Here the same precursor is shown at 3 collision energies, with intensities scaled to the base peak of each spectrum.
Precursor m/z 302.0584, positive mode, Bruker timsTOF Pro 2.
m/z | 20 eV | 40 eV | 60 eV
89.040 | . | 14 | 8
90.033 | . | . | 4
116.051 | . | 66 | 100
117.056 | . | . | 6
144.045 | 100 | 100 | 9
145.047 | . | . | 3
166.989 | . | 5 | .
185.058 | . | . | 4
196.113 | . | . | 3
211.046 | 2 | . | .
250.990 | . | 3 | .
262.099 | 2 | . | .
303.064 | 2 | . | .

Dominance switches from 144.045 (C9H6NO+) to 116.051 (C8H6N+) across the collision energy range.
{"adduct": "[M+H]+", "fragments": "144.045 C9H6NO+; 116.051 C8H6N+", "formula": "C14H11N3O3S", "smiles": "O=C(NCc1nc(C(=O)O)cs1)c1cc2ccccn2c1", "name": "2-{[(indolizin-2-yl)formamido]methyl}-1,3-thiazole-4-carboxylic acid"}
